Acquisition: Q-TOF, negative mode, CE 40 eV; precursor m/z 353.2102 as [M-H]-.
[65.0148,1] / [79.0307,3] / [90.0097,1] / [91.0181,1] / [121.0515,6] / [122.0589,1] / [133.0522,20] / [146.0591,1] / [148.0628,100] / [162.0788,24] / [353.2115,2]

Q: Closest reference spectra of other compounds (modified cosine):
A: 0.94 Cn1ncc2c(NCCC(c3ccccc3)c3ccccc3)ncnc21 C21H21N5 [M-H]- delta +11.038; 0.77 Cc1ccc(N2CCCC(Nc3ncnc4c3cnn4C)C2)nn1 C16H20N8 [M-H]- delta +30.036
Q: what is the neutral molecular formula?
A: C19H26N6O
Q: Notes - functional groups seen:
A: methoxy, aniline nitrogen, benzene ring, pyrazole, pyrimidine
Q: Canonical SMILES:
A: COc1cccc(NC(CNc2ncnc3c2cnn3C)C(C)(C)C)c1
Q: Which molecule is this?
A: N2-(3-methoxyphenyl)-3,3-dimethyl-N1-{1-methyl-1H-pyrazolo[3,4-d]pyrimidin-4-yl}butane-1,2-diamine
